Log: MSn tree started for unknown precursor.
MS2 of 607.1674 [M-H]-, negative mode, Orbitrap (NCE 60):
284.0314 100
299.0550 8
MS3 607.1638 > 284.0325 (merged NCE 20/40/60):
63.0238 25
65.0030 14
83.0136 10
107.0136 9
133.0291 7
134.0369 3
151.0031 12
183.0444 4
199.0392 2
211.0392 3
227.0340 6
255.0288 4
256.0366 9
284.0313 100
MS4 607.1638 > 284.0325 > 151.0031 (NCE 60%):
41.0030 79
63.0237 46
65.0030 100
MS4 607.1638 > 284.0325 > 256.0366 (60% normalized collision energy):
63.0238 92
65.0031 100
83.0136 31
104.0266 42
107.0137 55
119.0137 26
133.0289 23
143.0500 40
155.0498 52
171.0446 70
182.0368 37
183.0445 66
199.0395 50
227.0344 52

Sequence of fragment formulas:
C28H31O15- -(C13H23O9)-> C15H8O6- -(CO)-> C14H8O5-
formula: C28H32O15
class: Flavonoid glycosides
smiles: COc1ccc(-c2cc(=O)c3c(O)cc(OC4OC(COC5OC(C)C(O)C(O)C5O)C(O)C(O)C4O)cc3o2)cc1O
name: diosmin
